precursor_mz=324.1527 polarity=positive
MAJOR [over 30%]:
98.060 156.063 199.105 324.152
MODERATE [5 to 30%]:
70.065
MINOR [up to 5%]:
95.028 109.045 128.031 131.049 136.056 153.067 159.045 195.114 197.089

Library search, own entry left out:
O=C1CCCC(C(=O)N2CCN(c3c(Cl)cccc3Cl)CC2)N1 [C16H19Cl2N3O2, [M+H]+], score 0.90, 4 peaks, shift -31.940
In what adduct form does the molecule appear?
[M+H]+
Possible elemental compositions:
C13H20F3N3O3 (-0.8 ppm), C16H19F2N3O2 (+2.8 ppm), C10H21N5O7 (+4.1 ppm), C11H19F6N3O (+6.8 ppm), C15H27ClFNOS (-9.8 ppm); 35 CHNOPSFCl formulas within 10 ppm
Formula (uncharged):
C16H19F2N3O2
For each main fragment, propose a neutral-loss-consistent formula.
199.105 C10H13F2N2+, 156.063 C8H8F2N+, 98.060 C5H8NO+, 70.065 C4H8N+
Q: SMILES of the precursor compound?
O=C1CCCC(C(=O)N2CCN(c3c(F)cccc3F)CC2)N1
Which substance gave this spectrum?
(6R)-6-[4-(2,6-difluorophenyl)piperazine-1-carbonyl]piperidin-2-one
Instrument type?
Bruker timsTOF Pro 2
Collision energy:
20/40/60 eV combined
Collision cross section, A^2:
179.4
